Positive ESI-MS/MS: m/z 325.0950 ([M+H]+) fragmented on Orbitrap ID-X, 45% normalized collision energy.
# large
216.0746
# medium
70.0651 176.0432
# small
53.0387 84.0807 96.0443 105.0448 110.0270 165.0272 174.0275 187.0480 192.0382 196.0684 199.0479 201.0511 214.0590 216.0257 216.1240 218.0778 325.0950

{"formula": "C11H15F3N4O2S", "smiles": "CN(C1CCN(c2nccc(C(F)(F)F)n2)C1)S(C)(=O)=O"}
